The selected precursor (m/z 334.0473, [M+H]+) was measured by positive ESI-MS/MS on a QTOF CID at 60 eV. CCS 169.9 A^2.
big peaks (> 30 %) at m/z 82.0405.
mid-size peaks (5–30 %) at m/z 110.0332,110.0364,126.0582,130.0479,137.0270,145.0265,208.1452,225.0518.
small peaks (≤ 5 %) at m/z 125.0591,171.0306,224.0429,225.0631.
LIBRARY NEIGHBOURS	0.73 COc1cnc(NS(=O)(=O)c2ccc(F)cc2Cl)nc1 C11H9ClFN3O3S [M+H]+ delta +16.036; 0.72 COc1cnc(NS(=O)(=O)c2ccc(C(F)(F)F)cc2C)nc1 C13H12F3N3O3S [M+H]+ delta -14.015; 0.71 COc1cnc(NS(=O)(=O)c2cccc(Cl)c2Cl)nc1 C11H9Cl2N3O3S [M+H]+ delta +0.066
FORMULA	C12H10F3N3O3S
PRECURSOR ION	C12H11F3N3O3S+
SMILES	COc1cnc(NS(=O)(=O)c2ccc(C(F)(F)F)cc2)nc1
